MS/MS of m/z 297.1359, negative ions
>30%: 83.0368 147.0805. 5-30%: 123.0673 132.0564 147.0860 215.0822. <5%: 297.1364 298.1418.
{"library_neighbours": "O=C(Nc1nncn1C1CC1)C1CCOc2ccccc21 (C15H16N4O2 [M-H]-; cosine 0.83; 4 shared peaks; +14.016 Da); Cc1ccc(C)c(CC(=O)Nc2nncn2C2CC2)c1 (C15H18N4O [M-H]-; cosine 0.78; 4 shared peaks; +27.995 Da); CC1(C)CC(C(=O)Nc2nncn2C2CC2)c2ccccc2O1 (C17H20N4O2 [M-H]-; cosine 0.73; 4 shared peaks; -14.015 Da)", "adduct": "[M-H]-", "formula": "C16H18N4O2", "smiles": "C1CC1n1cnnc1NC(=O)C1(C)CCOc2ccccc21", "instrument": "Bruker timsTOF Pro 2", "collision_energy": "40 eV", "ccs": "169.7"}
